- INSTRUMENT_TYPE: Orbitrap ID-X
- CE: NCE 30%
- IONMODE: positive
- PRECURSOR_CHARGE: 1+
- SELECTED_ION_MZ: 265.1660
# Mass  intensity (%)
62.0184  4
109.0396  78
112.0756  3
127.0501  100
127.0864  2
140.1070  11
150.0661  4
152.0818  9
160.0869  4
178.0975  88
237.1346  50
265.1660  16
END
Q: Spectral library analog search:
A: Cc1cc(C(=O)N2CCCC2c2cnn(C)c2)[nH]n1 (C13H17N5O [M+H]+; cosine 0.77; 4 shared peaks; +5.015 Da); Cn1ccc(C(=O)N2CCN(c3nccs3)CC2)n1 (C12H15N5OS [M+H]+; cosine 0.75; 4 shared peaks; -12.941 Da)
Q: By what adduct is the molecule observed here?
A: [M+H]+
Q: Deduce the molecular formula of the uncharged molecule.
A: C13H20N4O2
Q: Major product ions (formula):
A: 237.1346 C11H17N4O2+, 178.0975 C9H12N3O+, 152.0818 C7H10N3O+, 140.1070 C8H14NO+, 109.0396 C5H5N2O+
Q: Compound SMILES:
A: Cn1ccc(C(=O)N2CCC(N3CCOCC3)C2)n1
